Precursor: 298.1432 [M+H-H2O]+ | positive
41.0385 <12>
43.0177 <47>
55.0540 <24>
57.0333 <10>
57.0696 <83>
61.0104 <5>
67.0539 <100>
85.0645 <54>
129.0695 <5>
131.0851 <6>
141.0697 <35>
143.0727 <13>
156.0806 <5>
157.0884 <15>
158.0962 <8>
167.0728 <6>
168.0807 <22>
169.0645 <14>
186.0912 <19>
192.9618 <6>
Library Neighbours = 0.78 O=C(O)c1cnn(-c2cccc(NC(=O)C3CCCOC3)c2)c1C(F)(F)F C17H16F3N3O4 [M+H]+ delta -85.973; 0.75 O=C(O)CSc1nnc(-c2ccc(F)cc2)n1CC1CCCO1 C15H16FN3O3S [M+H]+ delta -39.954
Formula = C18H21NO4
Diagnostic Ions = 57.0696 = butyl cation
Rdbe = 9
Groups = amide; alcohol; benzene ring; furan
Smiles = O=C(NCC(O)c1ccc(-c2ccco2)cc1)C1CCOCC1
Name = N-{2-[4-(furan-2-yl)phenyl]-2-hydroxyethyl}oxane-4-carboxamide
Instrument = Orbitrap ID-X
Collision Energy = NCE 60%
